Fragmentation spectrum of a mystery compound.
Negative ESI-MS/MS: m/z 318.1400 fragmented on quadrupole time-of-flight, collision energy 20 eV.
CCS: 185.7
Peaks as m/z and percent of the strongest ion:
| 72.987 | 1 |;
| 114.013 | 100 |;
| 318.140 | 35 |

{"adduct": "[M-H]-", "formula": "C15H21N5OS", "smiles": "Cc1ccc(C(CNC(=O)Nc2nnc(C)s2)N(C)C)cc1"}
